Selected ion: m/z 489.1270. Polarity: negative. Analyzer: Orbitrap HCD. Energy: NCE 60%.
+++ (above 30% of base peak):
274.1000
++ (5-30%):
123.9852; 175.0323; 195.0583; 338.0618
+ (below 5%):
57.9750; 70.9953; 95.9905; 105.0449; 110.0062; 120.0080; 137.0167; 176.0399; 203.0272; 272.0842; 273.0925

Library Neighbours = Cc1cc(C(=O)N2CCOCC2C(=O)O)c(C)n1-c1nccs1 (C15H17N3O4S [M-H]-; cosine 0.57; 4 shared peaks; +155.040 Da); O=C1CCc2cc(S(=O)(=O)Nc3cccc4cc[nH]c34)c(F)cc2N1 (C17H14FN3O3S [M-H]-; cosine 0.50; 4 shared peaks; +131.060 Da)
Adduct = [M-H]-
Formula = C22H26N4O5S2
Class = Sulfanilides
Groups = amide, methoxy, aniline nitrogen, sulfonamide, benzene ring, pyrrolidine, thiazole
Smiles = COc1ccc(NS(=O)(=O)c2cc(-c3nc(C)c(C(=O)N4CCCC4)s3)n(C)c2)c(OC)c1
